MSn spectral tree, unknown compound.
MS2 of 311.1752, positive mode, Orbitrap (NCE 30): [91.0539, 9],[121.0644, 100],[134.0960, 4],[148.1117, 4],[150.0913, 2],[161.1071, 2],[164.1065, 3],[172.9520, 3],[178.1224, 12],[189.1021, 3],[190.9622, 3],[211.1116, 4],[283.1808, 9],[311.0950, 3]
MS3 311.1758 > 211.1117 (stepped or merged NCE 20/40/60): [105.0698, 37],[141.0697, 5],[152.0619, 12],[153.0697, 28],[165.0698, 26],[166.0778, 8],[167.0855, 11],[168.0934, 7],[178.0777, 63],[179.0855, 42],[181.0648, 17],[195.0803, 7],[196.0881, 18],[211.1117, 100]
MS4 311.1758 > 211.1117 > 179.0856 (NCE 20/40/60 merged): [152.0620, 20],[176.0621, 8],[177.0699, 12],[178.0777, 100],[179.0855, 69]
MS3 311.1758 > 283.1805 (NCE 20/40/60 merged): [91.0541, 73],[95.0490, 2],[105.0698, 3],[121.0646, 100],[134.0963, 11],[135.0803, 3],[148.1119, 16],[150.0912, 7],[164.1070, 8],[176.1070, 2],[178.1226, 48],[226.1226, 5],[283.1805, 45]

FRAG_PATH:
C19H23N2O2+ -(CO)-> C18H23N2O+
Which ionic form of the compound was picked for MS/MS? [M+H]+. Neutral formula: C19H22N2O2. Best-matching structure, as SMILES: COc1cccc(CN2CCN(Cc3ccccc3)C(=O)C2)c1.
